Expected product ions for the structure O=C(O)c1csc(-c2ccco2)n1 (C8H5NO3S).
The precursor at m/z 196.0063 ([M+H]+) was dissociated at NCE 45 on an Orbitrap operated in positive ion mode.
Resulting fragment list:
106.0284:100 196.0061:29 150.0006:10 56.9791:8 122.0056:3 50.0136:3 168.0113:3
